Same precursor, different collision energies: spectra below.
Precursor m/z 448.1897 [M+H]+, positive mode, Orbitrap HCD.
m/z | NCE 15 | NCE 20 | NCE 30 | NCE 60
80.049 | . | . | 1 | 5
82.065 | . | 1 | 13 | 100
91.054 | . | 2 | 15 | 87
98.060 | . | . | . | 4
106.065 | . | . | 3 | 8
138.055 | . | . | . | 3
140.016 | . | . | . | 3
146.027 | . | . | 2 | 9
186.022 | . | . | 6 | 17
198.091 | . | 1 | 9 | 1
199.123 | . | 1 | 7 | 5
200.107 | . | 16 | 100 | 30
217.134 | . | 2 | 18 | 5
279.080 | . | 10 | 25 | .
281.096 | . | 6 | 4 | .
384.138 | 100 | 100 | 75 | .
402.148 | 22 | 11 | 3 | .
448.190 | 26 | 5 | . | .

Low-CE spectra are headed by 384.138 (C20H22N3O3S+); high-CE spectra are headed by 82.065 (C5H8N+).
FRAGMENTS: 402.148 C20H24N3O4S+; 384.138 C20H22N3O3S+; 217.134 C13H17N2O+; 200.107 C13H14NO+; 186.022 C7H8NO3S+; 91.054 C7H7+; 82.065 C5H8N+
FORMULA: C22H29N3O5S
NAME: ETHYL 4-{[4-(BENZYLCARBAMOYL)PIPERIDIN-1-YL]SULFONYL}-2,5-DIMETHYL-1H-PYRROLE-3-CARBOXYLATE
SMILES: O=S(=O)(c1c(C)[nH]c(C)c1C(=O)OCC)N1CCC(C(=O)NCc2ccccc2)CC1
